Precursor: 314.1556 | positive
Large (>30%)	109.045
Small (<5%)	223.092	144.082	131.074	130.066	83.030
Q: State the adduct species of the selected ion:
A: [M+H]+
Q: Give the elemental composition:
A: C19H20FNO2
Q: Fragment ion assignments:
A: 109.045 C7H6F+
Q: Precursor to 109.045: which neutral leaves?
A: C12H15NO2
Q: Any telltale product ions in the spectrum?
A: 109.045 = fluorobenzyl
Q: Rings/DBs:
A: 10
Q: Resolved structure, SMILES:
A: CCOC(=O)C1(NCc2ccc(F)cc2)Cc2ccccc2C1
Q: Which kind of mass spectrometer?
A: Bruker timsTOF Pro 2
Q: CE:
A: 40 eV
Q: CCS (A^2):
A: 174.0
